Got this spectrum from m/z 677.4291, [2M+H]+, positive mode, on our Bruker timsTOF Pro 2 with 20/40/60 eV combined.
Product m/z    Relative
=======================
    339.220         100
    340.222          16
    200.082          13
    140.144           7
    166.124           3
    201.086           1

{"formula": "C20H26N4O", "precursor_ion": "C40H53N8O2+", "smiles": "Cn1cc(NC(=O)N2CCC3(CCCCC3)C2)c(-c2ccccc2)n1"}
